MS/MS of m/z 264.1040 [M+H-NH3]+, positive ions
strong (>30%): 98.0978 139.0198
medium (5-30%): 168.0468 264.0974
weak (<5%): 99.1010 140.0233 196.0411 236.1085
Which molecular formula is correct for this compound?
C14H17FN2O3
Unsaturation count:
7
Deduced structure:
NC(=O)CN(C(=O)c1c(O)cccc1F)C1CCCC1
Instrument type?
Bruker timsTOF Pro 2
CE:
20 eV
